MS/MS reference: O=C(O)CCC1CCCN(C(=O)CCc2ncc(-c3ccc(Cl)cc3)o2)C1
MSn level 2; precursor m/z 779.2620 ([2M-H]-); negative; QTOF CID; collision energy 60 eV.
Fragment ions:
big peaks [30-100%]: [389.1280,156.1031]
mid-size peaks [5-30%]: [345.1382]
small peaks [0-5%]: [178.0063]
